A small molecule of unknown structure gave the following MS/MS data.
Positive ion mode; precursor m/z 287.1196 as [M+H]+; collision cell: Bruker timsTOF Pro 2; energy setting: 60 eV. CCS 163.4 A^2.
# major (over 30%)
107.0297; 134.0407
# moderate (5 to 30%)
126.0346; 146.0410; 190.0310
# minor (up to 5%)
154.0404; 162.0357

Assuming [M+H]+, what neutral mass results? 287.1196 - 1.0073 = 286.1123 Da.
Formula: C16H15FN2O2, +2.0 ppm, RDBE 10 (one of 31 candidates at 10 ppm).
Can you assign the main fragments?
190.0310 C10H5FNO2+, loss of C6H11N
146.0410 C9H5FN+, loss of C7H11NO2
134.0407 C8H5FN+, loss of C8H11NO2
Annotation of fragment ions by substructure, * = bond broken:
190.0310 *C(=O)c1cc2cc(F)ccc2nc1O
146.0410 *c1cc2cc(F)ccc2nc1*
Output: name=3-[(1R,5S)-3-azabicyclo[3.2.0]heptane-3-carbonyl]-6-fluoroquinolin-2-ol; formula=C16H15FN2O2; smiles=O=C(c1cc2cc(F)ccc2nc1O)N1CC2CCC2C1
